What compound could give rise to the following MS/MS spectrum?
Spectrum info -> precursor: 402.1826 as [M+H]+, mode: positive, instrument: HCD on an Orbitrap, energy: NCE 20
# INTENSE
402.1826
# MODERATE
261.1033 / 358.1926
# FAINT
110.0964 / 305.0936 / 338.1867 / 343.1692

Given [M+H]+, one obtains M = 402.1826 - 1.0073 = 401.1753 Da.
Mass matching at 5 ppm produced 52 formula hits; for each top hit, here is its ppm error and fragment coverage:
C21H24FN3O4 +0.6 ppm, 100%
C22H28NO4P -0.7 ppm, 100%
C23H28ClNO3 -1.1 ppm, 100%
C24H23N3O3 +3.4 ppm, 100%
Tie-break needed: C21H24FN3O4 = C24H23N3O3 on fragment coverage. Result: C21H24FN3O4 (+0.6 ppm, RDBE 11).
So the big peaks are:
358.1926 C20H25FN3O2+, loss of carbon dioxide (CO2)
261.1033 C14H14FN2O2+, loss of C7H11NO2
110.0964 C7H12N+, loss of C14H13FN2O4
Substructures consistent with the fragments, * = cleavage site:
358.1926 *c1cn(C2CC2)c2c(OC)c(N3CC4CCCNC4C3)c(F)cc2c1=O
110.0964 *CC1CCCNC1C*
This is Moxifloxacin (C21H24FN3O4): c12c(OC)c(N3CC4CCCNC4C3)c(F)cc1c(=O)c(C(=O)O)cn2C1CC1
Name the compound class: Quinoline carboxylic acids
